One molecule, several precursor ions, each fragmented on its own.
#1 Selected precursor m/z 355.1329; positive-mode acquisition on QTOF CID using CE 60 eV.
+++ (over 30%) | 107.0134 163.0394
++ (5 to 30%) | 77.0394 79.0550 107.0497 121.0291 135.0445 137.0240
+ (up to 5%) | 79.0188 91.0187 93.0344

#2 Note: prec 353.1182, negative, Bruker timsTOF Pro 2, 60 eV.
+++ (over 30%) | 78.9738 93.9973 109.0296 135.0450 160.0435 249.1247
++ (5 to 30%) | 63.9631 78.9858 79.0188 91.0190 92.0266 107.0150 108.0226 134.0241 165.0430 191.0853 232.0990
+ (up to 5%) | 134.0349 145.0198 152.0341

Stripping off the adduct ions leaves 354.1256 from 355.1329 as [M+H]+, 354.1255 from 353.1182 as [M-H]-.
{"formula": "C16H22N2O5S", "fragments": "from the [M+H]+ precursor, 163.0394 C9H7O3+, 107.0497 C7H7O+, 107.0134 C6H3O2+, 79.0550 C6H7+, 77.0394 C6H5+", "smiles": "c12cccc(C(=O)NCC3CCCC3NS(C)(=O)=O)c1OCCO2"}
